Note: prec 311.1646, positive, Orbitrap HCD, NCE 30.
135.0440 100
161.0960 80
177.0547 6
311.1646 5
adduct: [M+H]+
formula: C20H22O3
precursor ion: C20H23O3+
fragments: 177.0547 C10H9O3+, 161.0960 C11H13O+, 135.0440 C8H7O2+
smiles: COc1ccc(C(=O)CC(=O)c2ccc(C(C)(C)C)cc2)cc1
name: Avobenzone
